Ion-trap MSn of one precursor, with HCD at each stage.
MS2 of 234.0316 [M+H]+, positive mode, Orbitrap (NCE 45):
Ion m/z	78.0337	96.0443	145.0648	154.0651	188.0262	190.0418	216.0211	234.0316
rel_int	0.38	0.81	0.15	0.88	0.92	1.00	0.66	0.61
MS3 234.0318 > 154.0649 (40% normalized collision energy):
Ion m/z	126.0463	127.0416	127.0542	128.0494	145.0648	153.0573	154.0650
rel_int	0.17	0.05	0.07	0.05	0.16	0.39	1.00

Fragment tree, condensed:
C12H9ClNO2+ -(CHClO2)-> C11H8N+
FORMULA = C12H8ClNO2
SMILES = c1cc(Cl)c(C(=O)O)cc1-c1ccccn1
